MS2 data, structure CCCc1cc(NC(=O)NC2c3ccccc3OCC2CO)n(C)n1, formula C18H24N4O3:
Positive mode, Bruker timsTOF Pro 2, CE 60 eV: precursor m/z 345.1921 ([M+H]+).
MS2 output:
moz 81.0452 | h 9 | ion C4H5N2+
moz 96.0561 | h 23 | ion C4H6N3+
moz 98.0718 | h 48 | ion C4H8N3+
moz 105.0702 | h 22 | ion C8H9+
moz 107.0495 | h 15 | ion C7H7O+
moz 111.0795 | h 27
moz 122.0351 | h 13 | ion C5H4N3O+
moz 124.0508 | h 100 | ion C5H6N3O+
moz 133.0651 | h 16 | ion C9H9O+
moz 137.0587 | h 21
moz 140.1185 | h 40 | ion C7H14N3+
moz 166.0977 | h 52 | ion C8H12N3O+
CCS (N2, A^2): 186.1
